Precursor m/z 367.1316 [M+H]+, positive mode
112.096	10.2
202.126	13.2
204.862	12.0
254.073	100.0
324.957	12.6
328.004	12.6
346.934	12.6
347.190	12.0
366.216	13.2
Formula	C18H15FN6O2
Precursor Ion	C18H16FN6O2+
Fragments	254.073 C14H9FN3O+
Groups	amide, benzene ring, pyrazole, aryl fluoride
Smiles	CN(Cc1ncon1)C(=O)c1cnn(-c2ccccc2F)c1-n1cccc1
Name	1-(2-fluorophenyl)-N-methyl-N-[(1,2,4-oxadiazol-3-yl)methyl]-5-(1H-pyrrol-1-yl)-1H-pyrazole-4-carboxamide
Instrument	Bruker timsTOF Pro 2
Collision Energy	40 eV
Ccs	257.9
